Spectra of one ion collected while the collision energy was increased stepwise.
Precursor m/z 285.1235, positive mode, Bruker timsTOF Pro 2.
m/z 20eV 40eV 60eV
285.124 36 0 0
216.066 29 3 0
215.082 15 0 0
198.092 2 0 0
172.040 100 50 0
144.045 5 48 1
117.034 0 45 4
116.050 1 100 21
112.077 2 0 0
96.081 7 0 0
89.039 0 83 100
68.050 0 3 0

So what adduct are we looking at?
[M+H]+
Assign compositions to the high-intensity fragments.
216.066 C12H10NO3+; 215.082 C12H11N2O2+; 172.040 C10H6NO2+; 144.045 C9H6NO+; 116.050 C8H6N+
Candidate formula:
C16H16N2O3
What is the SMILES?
O=C(c1ocnc1-c1ccccc1)N1CCOCC12CC2
